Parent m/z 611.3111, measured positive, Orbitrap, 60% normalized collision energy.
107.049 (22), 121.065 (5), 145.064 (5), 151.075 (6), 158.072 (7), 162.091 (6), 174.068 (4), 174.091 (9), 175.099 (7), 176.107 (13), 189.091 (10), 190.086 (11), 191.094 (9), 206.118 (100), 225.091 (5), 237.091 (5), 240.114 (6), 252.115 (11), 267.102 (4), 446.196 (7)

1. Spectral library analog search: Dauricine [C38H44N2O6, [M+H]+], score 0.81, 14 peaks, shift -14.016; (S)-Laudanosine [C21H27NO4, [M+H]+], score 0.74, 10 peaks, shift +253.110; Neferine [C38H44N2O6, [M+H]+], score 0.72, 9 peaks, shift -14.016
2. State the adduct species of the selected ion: [M+H]+
3. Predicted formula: C37H42N2O6
4. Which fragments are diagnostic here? 107.049 = hydroxybenzyl
5. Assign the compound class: Isoquinolines and derivatives / Benzylisoquinolines
6. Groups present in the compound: phenol, methoxy, tertiary amine, benzene ring
7. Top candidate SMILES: COc1cc2c(cc1OC)C(Cc1ccc(O)c(Oc3cc4c(cc3OC)CCN(C)C4Cc3ccc(O)cc3)c1)N(C)CC2
8. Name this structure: Liensinine
9. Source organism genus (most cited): Nelumbo
